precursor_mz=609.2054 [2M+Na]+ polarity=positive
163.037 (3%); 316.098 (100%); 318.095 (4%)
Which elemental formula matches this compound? C15H19NO3S
Formula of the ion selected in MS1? C30H38N2NaO6S2+
Proposed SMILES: C=CCN(Cc1cccs1)C(=O)C1CCC(C(=O)O)C1
Instrument: Bruker timsTOF Pro 2
Collision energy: stepped 20/40/60 eV
CCS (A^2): 234.8
